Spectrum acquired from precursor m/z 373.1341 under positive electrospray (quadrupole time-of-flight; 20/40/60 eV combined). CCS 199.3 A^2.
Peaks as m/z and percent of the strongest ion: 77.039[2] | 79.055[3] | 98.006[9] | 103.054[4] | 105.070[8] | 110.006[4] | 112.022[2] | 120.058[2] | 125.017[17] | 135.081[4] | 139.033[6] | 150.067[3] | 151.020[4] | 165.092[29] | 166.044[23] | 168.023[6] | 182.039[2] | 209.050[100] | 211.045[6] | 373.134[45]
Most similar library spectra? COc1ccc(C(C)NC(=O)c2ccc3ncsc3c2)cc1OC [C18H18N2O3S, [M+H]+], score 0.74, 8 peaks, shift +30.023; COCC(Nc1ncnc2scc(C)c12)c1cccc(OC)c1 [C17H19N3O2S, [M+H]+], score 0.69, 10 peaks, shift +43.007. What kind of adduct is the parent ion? [M+H]+. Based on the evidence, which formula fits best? C18H20N4O3S. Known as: N-[1-(2,4-dimethoxyphenyl)ethyl]-2-(1-methyl-1H-pyrazol-4-yl)-1,3-thiazole-5-carboxamide. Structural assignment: COc1ccc(C(C)NC(=O)c2cnc(-c3cnn(C)c3)s2)c(OC)c1.
